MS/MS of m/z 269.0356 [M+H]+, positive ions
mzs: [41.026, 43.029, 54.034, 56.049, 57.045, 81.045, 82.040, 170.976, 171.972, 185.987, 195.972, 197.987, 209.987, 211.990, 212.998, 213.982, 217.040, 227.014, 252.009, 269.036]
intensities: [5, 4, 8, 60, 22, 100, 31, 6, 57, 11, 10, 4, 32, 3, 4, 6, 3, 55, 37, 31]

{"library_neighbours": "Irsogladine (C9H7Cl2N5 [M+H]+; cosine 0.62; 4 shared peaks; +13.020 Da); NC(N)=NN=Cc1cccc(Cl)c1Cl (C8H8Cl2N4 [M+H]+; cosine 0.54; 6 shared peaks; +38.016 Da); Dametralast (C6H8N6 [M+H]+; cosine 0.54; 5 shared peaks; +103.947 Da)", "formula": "C11H10Cl2N4", "precursor_ion": "C11H11Cl2N4+", "fragments": "252.009 C11H8Cl2N3+", "groups": "benzene ring, pyrimidine, aryl chloride", "smiles": "CNc1cc(-c2cccc(Cl)c2Cl)nc(N)n1", "instrument": "Orbitrap ID-X", "collision_energy": "NCE 60"}
